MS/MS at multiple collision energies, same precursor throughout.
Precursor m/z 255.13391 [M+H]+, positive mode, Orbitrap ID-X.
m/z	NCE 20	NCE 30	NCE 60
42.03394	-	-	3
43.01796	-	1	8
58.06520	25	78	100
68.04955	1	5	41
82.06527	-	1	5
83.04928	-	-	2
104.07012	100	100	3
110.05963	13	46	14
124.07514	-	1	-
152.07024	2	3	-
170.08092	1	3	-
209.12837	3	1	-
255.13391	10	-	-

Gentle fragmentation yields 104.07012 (C4H10NO2+) as the main ion, while stronger fragmentation makes 58.06520 (C3H8N+) the main ion.
{"fragments": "110.05963 C6H8NO+, 104.07012 C4H10NO2+, 68.04955 C4H6N+, 58.06520 C3H8N+", "formula": "C12H18N2O4", "smiles": "Cc1noc(C)c1CCC(=O)N(C)C(C)C(=O)O"}
